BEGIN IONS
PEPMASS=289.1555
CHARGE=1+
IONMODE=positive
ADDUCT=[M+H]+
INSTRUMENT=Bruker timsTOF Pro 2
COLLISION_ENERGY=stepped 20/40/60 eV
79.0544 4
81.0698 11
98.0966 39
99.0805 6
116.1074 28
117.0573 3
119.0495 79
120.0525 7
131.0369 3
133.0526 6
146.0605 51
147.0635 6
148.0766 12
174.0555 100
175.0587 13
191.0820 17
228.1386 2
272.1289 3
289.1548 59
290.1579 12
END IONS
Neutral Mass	288.1474
Formula	C16H20N2O3
Groups	amide, methoxy, benzene ring, indole
Smiles	COc1ccc2[nH]c(C(=O)NC3CCOC3(C)C)cc2c1
